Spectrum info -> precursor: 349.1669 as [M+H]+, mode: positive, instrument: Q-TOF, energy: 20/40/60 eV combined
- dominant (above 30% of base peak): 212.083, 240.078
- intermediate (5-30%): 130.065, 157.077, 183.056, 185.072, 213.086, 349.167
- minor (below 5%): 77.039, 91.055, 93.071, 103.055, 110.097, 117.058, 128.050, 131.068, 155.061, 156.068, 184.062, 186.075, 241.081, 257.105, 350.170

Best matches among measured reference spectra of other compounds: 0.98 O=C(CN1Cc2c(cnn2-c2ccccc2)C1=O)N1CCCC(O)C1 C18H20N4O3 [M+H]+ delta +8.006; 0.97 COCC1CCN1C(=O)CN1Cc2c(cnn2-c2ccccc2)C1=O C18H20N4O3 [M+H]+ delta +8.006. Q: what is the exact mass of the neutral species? 348.1586. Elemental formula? C20H20N4O2. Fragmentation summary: 240.078 C13H10N3O2+, 212.083 C12H10N3O+, 185.072 C11H9N2O+, 183.056 C11H7N2O+, 130.065 C9H8N+. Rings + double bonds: 13. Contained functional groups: amide; lactam; benzene ring; pyrrolidine; pyrazole. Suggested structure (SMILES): O=C1c2cnn(-c3ccccc3)c2CN1CC(=O)N1C2C=CCC1CC2.
